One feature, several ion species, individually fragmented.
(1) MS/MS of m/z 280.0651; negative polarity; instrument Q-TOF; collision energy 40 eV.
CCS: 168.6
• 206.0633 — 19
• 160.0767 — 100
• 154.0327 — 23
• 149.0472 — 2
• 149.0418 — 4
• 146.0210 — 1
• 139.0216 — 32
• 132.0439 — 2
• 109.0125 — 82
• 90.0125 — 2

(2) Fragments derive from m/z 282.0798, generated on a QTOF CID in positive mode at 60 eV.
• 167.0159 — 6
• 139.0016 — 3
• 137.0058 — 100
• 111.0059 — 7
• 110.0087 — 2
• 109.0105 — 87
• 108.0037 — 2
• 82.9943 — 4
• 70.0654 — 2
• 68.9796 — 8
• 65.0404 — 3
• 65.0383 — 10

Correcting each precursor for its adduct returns 281.0724 from 280.0651 as [M-H]-; 281.0725 from 282.0798 as [M+H]+.
Formula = C13H15NO4S
Fragments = from the [M-H]- precursor, 206.0633 C11H12NOS-, 154.0327 C7H8NOS-, 139.0216 C7H7OS-, 109.0125 C6H5S-
Smiles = c12cc(C(=O)N3CCCC3C(=O)O)sc1CCOC2
